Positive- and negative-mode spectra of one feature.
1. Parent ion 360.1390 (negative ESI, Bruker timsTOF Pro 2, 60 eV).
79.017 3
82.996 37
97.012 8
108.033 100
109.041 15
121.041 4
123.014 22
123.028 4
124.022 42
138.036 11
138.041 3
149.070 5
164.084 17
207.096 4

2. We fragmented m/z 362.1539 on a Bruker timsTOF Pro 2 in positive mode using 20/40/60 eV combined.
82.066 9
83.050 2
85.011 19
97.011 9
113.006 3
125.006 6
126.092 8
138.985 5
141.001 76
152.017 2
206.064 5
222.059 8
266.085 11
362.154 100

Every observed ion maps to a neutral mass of 361.1463 from 360.1390 as [M-H]-, 361.1466 from 362.1539 as [M+H]+.
1. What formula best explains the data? C18H23N3O3S
2. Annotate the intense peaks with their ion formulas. from the [M-H]- precursor, 164.084 C8H10N3O-; 124.022 C6H6NS-; 109.041 C5H5N2O-; 108.033 C5H4N2O-; 82.996 C4H3S-
3. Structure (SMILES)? O=C(O)c1sccc1CN1CCC(Cc2nc(C3CCC3)no2)CC1
